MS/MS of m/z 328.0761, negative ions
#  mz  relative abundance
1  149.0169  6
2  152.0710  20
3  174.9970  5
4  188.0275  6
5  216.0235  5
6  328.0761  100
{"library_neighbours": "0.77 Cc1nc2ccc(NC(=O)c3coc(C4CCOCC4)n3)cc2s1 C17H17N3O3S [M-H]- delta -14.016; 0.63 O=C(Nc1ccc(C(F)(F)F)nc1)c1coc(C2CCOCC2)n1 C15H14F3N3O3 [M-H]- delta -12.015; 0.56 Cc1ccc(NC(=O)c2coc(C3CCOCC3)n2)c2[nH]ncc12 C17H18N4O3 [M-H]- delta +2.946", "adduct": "[M-H]-", "neutral_mass": "329.0834", "formula": "C16H15N3O3S", "smiles": "O=C(Nc1ccc2ncsc2c1)c1coc(C2CCOCC2)n1", "name": "N-(1,3-benzothiazol-6-yl)-2-(oxan-4-yl)-1,3-oxazole-4-carboxamide", "instrument": "Orbitrap ID-X", "collision_energy": "NCE 20/45/60 merged"}
